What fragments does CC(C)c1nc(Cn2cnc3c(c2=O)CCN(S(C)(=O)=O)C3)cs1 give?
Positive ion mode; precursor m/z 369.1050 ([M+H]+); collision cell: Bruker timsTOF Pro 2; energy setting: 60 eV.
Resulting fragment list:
# peak_mz,Height
70.0650,96
70.9948,1000
72.9906,42
98.0047,36
98.0089,42
106.0665,22
107.0735,31
140.0534,817
142.0470,26
